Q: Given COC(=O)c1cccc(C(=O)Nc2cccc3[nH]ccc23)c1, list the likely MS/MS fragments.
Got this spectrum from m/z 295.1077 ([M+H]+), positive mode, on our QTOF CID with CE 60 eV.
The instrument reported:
**above 30% of base peak** 75.0229,77.0388,103.0181,119.0132,120.0208,135.0447
**5-30%** 79.0542,92.0257,107.0496,116.0491,128.0622,163.0386
Collision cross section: 171.4
